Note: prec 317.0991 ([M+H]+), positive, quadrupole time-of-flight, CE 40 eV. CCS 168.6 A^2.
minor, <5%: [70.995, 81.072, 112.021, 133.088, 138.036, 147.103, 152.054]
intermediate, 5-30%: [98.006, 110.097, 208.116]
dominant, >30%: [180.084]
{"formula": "C13H20N2O3S2", "groups": "amide, thiazole", "smiles": "CC(C(N)=O)S(=O)(=O)Cc1csc(C2CCCCC2)n1"}
